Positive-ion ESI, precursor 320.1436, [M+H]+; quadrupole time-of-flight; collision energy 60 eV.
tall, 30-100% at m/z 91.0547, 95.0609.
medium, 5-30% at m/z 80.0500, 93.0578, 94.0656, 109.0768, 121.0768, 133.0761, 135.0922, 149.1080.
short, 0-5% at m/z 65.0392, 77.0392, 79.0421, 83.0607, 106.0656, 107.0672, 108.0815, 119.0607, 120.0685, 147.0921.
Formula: C16H21N3O2S
Fragments: 133.0761 C8H9N2+; 121.0768 C7H9N2+; 95.0609 C5H7N2+; 94.0656 C6H8N+; 91.0547 C7H7+
Smiles: Cc1ccc(S(=O)(=O)N2CCCCC2c2cc(C)n[nH]2)cc1
